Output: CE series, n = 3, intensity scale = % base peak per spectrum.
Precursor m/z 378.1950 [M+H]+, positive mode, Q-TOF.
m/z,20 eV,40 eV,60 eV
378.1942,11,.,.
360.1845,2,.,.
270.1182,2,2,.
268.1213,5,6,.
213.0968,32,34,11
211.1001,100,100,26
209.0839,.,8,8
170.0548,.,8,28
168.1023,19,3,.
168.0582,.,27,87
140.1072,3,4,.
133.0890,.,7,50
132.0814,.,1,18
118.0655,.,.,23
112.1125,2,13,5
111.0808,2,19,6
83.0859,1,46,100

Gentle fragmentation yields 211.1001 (C11H16ClN2+) as the main ion, while stronger fragmentation makes 83.0859 (C6H11+) the main ion.
What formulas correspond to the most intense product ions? 211.1001 C11H16ClN2+; 168.1023 C9H14NO2+; 168.0582 C9H11ClN+; 133.0890 C9H11N+; 132.0814 C9H10N+; 118.0655 C8H8N+; 112.1125 C7H14N+; 111.0808 C7H11O+
What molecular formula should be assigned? C20H28ClN3O2
Translate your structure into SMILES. Cc1ccc(Cl)cc1N1CCN(C(=O)CNC(=O)C2CCCCC2)CC1
Name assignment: N-{2-[4-(5-chloro-2-methylphenyl)piperazin-1-yl]-2-oxoethyl}cyclohexanecarboxamide
